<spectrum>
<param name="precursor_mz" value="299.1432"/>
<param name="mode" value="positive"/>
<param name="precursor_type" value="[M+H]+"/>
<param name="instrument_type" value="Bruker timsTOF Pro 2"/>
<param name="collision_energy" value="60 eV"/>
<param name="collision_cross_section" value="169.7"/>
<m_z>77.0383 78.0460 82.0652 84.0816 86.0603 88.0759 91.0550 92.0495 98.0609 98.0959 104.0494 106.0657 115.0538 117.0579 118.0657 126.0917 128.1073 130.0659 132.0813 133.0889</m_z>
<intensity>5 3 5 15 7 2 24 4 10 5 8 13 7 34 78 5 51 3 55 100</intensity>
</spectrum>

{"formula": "C14H22N2O3S", "smiles": "CC(CN1CCOCC1)Nc1ccc(S(C)(=O)=O)cc1", "name": "4-methanesulfonyl-N-[1-(morpholin-4-yl)propan-2-yl]aniline"}
